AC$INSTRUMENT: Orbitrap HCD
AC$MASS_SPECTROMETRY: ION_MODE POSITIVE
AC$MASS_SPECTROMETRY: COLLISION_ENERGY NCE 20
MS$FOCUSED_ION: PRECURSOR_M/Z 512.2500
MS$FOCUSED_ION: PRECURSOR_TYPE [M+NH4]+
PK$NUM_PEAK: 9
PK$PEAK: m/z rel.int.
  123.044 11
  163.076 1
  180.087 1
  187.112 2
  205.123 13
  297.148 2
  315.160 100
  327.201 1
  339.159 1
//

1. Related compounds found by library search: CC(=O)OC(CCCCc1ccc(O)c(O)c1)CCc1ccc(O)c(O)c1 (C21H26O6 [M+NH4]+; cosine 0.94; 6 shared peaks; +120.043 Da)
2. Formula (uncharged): C25H34O10
3. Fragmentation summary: 315.160 C19H23O4+; 205.123 C13H17O2+; 123.044 C7H7O2+
4. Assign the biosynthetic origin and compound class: Shikimates and Phenylpropanoids / Diarylheptanoids
5. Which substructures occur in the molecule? phenol; alcohol; glycoside; benzene ring
6. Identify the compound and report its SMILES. OCC1OC(OC(CCCCc2ccc(O)c(O)c2)CCc2ccc(O)c(O)c2)C(O)C(O)C1O
7. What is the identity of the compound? Rubranoside A
8. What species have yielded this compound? Alnus hirsuta, Alnus firma, Alnus rubra and others
